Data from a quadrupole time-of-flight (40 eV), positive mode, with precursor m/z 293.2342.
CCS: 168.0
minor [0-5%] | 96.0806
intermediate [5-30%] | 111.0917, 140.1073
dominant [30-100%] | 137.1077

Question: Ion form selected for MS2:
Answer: [M+H]+
Question: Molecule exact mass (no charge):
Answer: 292.2263
Question: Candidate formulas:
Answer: C13H29FN4O2 (-1.8 ppm), C16H28N4O (+2.1 ppm), C15H32O5 (+6.7 ppm), C13H32N4OS (-9.4 ppm); 7 CHNOPSFCl formulas within 10 ppm
Question: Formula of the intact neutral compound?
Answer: C16H28N4O
Question: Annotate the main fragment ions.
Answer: 140.1073 C8H14NO+, 137.1077 C8H13N2+, 111.0917 C6H11N2+, 96.0806 C6H10N+
Question: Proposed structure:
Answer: Cc1nn(C)c(C)c1C(C)NC(=O)CC1CCN(C)CC1
